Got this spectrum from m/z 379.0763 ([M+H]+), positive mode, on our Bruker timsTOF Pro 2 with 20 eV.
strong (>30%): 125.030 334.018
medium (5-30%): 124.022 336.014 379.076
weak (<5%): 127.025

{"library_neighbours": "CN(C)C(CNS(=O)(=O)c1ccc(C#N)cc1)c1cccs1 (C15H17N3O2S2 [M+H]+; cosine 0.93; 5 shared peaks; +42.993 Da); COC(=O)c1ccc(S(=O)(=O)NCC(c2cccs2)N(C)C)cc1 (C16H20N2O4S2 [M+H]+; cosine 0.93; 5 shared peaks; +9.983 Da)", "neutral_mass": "378.0684", "candidate_formulas": "C15H17F3N2O2S2 (+1.8 ppm), C15H15ClN6O2S (+6.5 ppm), C13H11FN8O3S (+8.3 ppm); 179 CHNOPSFCl formulas within 10 ppm", "formula": "C15H17F3N2O2S2", "fragments": "334.018 C13H11F3NO2S2+; 125.030 C6H7NS+; 124.022 C6H6NS+", "smiles": "CN(C)C(CNS(=O)(=O)c1ccc(C(F)(F)F)cc1)c1cccs1"}
